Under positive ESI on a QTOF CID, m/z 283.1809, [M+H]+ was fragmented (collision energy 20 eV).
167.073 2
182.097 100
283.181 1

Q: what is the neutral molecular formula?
C18H22N2O
Which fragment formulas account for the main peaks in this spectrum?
182.097 C13H12N+
Connectivity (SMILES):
c1cccnc1C(NCC1(O)CCC1)c1ccc(C)cc1
